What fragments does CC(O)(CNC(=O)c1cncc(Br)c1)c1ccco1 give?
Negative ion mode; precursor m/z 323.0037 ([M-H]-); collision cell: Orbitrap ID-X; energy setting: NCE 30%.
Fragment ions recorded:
strong (>30%): 254.9765 [C9H8BrN2O2-]
medium (5-30%): 98.0242 [C4H4NO2-] 78.9183 [Br-] 323.0029 [C13H12BrN2O3-] 41.9980 [CNO-]
weak (<5%): 70.0293 [C3H4NO-] 155.9448 [C5H3BrN-] 121.0401 [C6H5N2O-] 133.0401 [C7H5N2O-] 175.0504 [C9H7N2O2-]
